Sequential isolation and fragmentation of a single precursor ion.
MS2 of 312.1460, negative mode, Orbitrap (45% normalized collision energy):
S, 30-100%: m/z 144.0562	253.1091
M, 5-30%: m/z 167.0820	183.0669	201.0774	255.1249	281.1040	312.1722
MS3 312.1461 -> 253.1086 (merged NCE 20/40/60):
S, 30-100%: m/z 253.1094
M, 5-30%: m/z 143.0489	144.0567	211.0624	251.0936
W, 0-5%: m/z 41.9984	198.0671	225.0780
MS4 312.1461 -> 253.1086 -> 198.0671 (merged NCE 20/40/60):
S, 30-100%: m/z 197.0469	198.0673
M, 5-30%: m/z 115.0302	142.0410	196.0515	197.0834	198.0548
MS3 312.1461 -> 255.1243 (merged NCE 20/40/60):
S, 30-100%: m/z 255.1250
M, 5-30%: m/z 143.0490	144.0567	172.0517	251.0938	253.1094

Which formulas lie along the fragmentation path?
C16H18N5O2- -(C2H5NO)-> C14H13N4O- -(C3H5N)-> C11H8N3O-
C16H18N5O2- -(C2H3NO)-> C14H15N4O-
Give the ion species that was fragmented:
[M-H]-
Q: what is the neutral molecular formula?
C16H19N5O2
Putative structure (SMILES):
CNC(=O)C1CCCCN1C(=O)c1cccc(-c2ncn[nH]2)c1
